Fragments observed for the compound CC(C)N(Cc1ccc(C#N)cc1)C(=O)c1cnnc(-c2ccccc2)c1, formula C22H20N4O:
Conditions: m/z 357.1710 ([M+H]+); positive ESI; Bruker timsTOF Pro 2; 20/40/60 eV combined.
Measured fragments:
**Abundant, over 30%** 157.077 [C10H9N2+],357.172 [C22H21N4O+]
**Less abundant, 5 to 30%** 116.050 [C8H6N+],130.066,155.061 [C10H7N2+],156.069 [C10H8N2+],185.072 [C11H9N2O+],315.125 [C19H15N4O+]
**Low abundance, up to 5%** 129.058,198.103 [C12H12N3+],226.098 [C13H12N3O+],245.108
